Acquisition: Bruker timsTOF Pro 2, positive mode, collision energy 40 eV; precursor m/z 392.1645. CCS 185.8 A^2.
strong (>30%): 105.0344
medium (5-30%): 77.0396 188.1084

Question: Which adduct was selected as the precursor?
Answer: [M+H]+
Question: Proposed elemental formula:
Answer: C19H25N3O4S
Question: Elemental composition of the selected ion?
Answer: C19H26N3O4S+
Question: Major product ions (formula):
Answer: 188.1084 C12H14NO+, 105.0344 C7H5O+, 77.0396 C6H5+
Question: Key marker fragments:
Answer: 105.0344 = benzoyl; 77.0396 = phenyl
Question: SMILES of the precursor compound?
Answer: O=C(c1ccccc1)N1CCCC(S(=O)(=O)NCc2cc(C(C)C)no2)C1
